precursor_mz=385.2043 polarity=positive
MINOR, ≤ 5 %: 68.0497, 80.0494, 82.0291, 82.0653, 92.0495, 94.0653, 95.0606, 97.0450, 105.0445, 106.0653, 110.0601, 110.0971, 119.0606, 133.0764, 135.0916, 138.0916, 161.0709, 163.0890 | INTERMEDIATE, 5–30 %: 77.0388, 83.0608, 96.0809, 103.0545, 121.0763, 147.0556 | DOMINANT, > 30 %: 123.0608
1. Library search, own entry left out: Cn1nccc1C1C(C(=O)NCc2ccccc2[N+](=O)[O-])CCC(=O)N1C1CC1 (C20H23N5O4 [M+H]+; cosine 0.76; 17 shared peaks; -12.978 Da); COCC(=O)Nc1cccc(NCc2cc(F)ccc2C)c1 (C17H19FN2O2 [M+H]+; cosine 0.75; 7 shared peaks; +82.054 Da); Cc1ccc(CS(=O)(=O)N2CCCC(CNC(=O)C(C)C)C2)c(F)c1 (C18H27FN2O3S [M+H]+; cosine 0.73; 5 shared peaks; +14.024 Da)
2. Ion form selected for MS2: [M+H]+
3. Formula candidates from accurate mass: C21H25FN4O2 (+2.3 ppm), C16H26ClFN8 (+4.5 ppm), C17H31ClF2N2O3 (-5.5 ppm), C17H34Cl2N2O3 (+6.2 ppm); 68 CHNOPSFCl formulas within 10 ppm
4. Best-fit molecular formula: C21H25FN4O2
5. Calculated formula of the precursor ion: C21H26FN4O2+
6. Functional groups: amide; lactam; benzene ring; pyrazole; aryl fluoride
7. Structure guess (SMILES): Cc1cc(CNC(=O)C2CCC(=O)N(C3CC3)C2c2ccnn2C)ccc1F
8. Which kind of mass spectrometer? Bruker timsTOF Pro 2
9. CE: 60 eV
10. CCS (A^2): 192.1
